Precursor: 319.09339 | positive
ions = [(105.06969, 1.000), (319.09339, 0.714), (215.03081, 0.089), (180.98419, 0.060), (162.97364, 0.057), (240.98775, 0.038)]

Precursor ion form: [M+H]+. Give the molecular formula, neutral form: C16H18N2OS2. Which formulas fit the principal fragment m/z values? 215.03081 C8H11N2OS2+, 105.06969 C8H9+. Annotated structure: CSc1nc2c(c(=O)n1CCc1ccccc1)SC(C)C2. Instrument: Orbitrap ID-X. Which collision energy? NCE 20%.
